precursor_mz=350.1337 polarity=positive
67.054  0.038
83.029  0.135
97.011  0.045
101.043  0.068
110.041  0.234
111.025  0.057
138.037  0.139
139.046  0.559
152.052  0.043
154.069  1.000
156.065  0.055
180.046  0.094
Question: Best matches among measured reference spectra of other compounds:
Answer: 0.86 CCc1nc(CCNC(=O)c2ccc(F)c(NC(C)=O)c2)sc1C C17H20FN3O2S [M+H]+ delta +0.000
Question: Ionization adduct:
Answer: [M+H]+
Question: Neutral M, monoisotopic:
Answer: 349.1260
Question: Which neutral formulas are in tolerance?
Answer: C17H17F6N (-0.3 ppm), C17H20FN3O2S (+1.1 ppm), C10H23ClF2N5O2P (+5.2 ppm), C9H25ClFN7S2 (-6.1 ppm); 76 CHNOPSFCl formulas within 10 ppm
Question: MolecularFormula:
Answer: C17H20FN3O2S
Question: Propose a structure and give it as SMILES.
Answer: CCc1nc(CCNC(=O)c2cc(NC(C)=O)ccc2F)sc1C
Question: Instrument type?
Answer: Bruker timsTOF Pro 2
Question: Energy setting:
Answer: 60 eV
Question: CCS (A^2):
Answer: 182.3
